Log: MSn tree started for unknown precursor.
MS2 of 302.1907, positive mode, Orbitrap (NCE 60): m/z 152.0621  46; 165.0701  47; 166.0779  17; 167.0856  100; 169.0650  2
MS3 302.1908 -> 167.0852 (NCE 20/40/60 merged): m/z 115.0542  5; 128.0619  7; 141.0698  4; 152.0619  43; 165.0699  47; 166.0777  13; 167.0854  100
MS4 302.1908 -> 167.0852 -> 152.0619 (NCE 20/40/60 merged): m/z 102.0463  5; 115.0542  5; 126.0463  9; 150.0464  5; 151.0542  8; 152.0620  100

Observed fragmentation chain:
C22H24N+ -(C9H13N)-> C13H11+ -(CH3)-> C12H8+
- In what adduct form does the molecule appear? [M+H]+
- Suggest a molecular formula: C22H23N
- Proposed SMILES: CC(Cc1ccccc1)NC(c1ccccc1)c1ccccc1
- Compound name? N-Benzhydryl-alpha-methylphenethylamine
